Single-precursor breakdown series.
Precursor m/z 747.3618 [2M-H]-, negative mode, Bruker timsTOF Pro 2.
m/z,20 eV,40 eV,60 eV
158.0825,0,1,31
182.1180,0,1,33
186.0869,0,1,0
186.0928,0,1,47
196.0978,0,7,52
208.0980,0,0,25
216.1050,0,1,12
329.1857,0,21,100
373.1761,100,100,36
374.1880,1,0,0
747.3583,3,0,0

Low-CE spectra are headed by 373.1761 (C20H25N2O5-); high-CE spectra are headed by 329.1857 (C19H25N2O3-).
FRAGMENTS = 373.1761 C20H25N2O5-; 329.1857 C19H25N2O3-; 216.1050 C13H14NO2-; 208.0980 C11H14NO3-; 196.0978 C10H14NO3-; 186.0928 C12H12NO-; 182.1180 C10H16NO2-; 158.0825 C7H12NO3-
FORMULA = C20H26N2O5
SMILES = Cc1cccc(N2CC(C(=O)N(CC(=O)O)C3CCOCC3)CC2=O)c1C
